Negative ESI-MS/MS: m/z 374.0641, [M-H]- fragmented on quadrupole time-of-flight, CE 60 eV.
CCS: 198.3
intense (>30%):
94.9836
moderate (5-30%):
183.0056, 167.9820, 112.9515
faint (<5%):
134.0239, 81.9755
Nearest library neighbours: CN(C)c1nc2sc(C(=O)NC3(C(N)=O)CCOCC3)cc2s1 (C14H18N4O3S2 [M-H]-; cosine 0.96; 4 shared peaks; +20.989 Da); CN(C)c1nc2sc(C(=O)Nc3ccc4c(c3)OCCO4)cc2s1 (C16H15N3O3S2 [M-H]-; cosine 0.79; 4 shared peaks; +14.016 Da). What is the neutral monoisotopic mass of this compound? 375.0711. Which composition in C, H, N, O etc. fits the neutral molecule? C17H17N3O3S2. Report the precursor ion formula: C17H16N3O3S2-. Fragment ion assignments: 183.0056 C7H7N2S2-, 167.9820 C6H4N2S2-. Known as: N-(3,4-dihydro-2H-1,5-benzodioxepin-7-yl)-2-(dimethylamino)thieno[2,3-d][1,3]thiazole-5-carboxamide. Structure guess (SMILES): CN(C)c1nc2sc(C(=O)Nc3ccc4c(c3)OCCCO4)cc2s1.
